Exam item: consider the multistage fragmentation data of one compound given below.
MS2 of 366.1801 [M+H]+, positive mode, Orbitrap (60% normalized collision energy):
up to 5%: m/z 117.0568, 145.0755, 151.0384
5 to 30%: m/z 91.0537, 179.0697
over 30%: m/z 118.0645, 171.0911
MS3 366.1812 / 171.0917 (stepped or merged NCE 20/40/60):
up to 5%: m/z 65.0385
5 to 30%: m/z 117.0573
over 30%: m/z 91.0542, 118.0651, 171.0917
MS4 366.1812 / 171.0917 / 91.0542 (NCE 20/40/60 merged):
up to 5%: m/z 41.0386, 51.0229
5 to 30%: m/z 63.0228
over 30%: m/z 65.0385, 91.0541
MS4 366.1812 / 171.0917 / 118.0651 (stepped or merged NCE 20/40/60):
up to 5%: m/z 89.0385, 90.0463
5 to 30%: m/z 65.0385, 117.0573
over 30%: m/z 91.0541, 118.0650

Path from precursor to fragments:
C21H24N3O3+, minus C10H13NO3 gives C11H11N2+, minus C4H4N2 gives C7H7+
C21H24N3O3+, minus C10H13NO3 gives C11H11N2+, minus C3H3N gives C8H8N+
1. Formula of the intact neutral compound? C21H23N3O3
2. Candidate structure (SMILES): COC(=O)c1cc(CNC(C)c2ncc(-c3ccccc3)[nH]2)ccc1OC
